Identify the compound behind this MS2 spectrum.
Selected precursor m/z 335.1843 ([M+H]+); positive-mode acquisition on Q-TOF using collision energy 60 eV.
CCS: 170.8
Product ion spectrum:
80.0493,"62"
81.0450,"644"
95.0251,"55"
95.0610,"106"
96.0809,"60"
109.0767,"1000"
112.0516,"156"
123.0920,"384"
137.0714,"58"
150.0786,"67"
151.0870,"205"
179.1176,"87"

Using [M+H]+, the arithmetic 335.1843 - 1.0073 gives 334.1770 Da for M.
Of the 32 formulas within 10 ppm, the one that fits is C15H22N6O3 (+5.0 ppm, RDBE 8).
Diagnostic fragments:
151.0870 C8H11N2O+, loss of C7H12N4O2
123.0920 C7H11N2+, loss of C8H12N4O3
112.0516 C4H6N3O+, loss of C11H17N3O2
109.0767 C6H9N2+, loss of C9H14N4O3
81.0450 C4H5N2+, loss of C11H18N4O3
Annotation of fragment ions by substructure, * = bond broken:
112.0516 *Cn1ncn(C)c1=O
109.0767 *C(*)c1cnn(CC)c1
81.0450 *Cn1cc(*)cn1
The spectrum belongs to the C15H22N6O3 compound CCn1cc(C2OCCCC2NC(=O)Cn2ncn(C)c2=O)cn1.
